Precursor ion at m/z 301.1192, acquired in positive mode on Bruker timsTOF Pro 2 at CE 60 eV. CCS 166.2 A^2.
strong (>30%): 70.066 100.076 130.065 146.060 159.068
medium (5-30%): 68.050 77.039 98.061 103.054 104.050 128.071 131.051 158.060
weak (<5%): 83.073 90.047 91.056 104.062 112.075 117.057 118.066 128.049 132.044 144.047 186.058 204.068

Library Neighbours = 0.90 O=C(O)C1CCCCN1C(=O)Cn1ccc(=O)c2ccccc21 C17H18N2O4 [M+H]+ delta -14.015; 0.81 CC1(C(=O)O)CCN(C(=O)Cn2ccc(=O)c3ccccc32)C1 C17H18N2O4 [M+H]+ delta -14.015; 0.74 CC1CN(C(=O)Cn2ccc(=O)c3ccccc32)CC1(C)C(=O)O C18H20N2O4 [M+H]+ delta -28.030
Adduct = [M+H]+
Formula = C16H16N2O4
Fragments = 159.068 C10H9NO+, 146.060 C9H8NO+, 130.065 C9H8N+, 100.076 C5H10NO+, 70.066 C4H8N+
Smiles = O=C(O)C1CCCN1C(=O)Cn1ccc(=O)c2ccccc21
